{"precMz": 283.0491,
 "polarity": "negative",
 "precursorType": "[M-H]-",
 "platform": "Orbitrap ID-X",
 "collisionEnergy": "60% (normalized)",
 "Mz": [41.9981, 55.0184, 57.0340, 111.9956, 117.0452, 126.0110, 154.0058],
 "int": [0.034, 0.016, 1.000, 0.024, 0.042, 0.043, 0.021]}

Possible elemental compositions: C12H13ClN2O4 (0.0 ppm), C9H15F2N2O2PS (+1.4 ppm), C7H14Cl2N6O2 (+3.0 ppm), C7H13ClF4N2O3 (+4.6 ppm), C13H14ClFN2S (+4.8 ppm); 22 CHNOPSFCl formulas within 5 ppm
What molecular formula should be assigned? C12H13ClN2O4
Annotate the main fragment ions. 117.0452 C7H5N2-; 57.0340 C3H5O-; 41.9981 CNO-
